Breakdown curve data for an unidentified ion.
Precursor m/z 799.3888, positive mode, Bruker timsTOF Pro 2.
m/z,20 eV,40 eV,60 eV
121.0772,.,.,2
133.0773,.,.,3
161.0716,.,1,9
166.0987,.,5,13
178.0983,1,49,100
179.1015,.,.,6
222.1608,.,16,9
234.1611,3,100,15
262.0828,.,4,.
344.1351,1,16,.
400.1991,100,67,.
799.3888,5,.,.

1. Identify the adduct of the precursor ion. [2M+H]+
2. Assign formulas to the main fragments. 344.1351 C16H18N5O4+; 234.1611 C13H20N3O+; 222.1608 C12H20N3O+; 178.0983 C9H12N3O+; 166.0987 C8H12N3O+
3. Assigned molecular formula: C20H25N5O4
4. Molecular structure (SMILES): Cn1cc(C2C(CNC(=O)c3cncc(C(=O)O)c3)CC(=O)N2C(C)(C)C)cn1
